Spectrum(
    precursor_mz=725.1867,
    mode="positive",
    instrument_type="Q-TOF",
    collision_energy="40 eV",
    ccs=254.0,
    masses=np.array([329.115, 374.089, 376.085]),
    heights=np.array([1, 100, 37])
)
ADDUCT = [2M+Na]+
FORMULA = C16H18ClN3O4
RDBE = 9
